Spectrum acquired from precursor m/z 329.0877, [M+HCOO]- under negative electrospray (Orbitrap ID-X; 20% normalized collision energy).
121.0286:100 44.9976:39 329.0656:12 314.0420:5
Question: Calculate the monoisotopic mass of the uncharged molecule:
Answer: 284.0896
Question: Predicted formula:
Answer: C13H16O7
Question: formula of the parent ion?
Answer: C14H17O9-
Question: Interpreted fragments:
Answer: 44.9976 CHO2-
Question: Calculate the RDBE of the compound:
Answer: 6
Question: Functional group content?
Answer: aldehyde; alcohol; glycoside; benzene ring
Question: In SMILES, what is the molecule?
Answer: c1(OC2OC(CO)C(O)C(O)C2O)ccc(C=O)cc1
Question: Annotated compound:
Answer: Helicide
